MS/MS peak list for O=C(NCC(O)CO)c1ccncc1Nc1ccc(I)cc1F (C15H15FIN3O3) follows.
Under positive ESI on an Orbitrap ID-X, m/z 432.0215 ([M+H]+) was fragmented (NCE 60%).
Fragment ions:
92.071:2 186.059:17 187.067:6 188.075:2 214.054:100 215.062:3
